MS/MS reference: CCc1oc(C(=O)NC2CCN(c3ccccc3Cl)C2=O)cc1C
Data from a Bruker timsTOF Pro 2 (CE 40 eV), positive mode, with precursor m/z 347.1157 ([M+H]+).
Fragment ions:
81.0708 [3] C6H9+,
130.0655 [2] C9H8N+,
131.0738 [3] C9H9N+,
136.0764 [3] C8H10NO+,
137.0604 [100] C8H9O2+,
138.0112 [6] C7H5ClN+,
140.0272 [8] C7H7ClN+,
166.0425 [5] C9H9ClN+,
194.0376 [19] C10H9ClNO+,
209.0486 [2] C10H10ClN2O+,
237.0427 [2] C11H10ClN2O2+
